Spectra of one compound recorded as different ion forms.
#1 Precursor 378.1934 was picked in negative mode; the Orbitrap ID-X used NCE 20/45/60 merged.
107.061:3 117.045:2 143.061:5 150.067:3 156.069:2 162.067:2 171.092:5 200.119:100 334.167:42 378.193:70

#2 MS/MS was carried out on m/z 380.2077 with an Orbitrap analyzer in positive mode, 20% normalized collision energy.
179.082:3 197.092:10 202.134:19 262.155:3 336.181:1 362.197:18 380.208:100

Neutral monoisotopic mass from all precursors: 379.2007 from 378.1934 as [M-H]-, 379.2004 from 380.2077 as [M+H]+.
{"formula": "C21H25N5O2", "fragments": "from the [M-H]- precursor, 334.167 C19H20N5O-; 200.119 C12H14N3-; 171.092 C11H11N2-; 150.067 C7H8N3O-; 143.061 C9H7N2-", "smiles": "CC1Cc2c(C(=O)N3CCC(c4c[nH]c5ncccc45)CC3)n[nH]c2C(C)O1"}
